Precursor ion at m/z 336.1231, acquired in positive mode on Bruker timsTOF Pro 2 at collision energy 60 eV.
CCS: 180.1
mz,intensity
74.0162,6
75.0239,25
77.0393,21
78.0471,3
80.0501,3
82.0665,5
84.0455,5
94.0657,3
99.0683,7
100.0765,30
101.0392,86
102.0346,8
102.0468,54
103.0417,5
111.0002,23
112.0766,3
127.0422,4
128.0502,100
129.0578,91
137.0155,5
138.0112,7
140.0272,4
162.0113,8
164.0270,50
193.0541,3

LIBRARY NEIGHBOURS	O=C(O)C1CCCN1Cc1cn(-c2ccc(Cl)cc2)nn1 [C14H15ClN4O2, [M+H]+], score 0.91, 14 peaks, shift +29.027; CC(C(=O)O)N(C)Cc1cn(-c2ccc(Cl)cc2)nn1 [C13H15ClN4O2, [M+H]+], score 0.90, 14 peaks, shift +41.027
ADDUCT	[M+H]+
FORMULA	C15H18ClN5O2
PRECURSOR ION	C15H19ClN5O2+
RDBE	9
SMILES	c1cc(Cl)ccc1-n1cc(CN2CCOC(C)C2C(N)=O)nn1
